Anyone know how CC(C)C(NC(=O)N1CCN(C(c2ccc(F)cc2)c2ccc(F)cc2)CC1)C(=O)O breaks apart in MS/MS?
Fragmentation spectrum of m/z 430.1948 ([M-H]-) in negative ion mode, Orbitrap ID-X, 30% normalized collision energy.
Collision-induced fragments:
41.9979	87	CNO-
99.0443	62
142.0498	999
179.0448	65
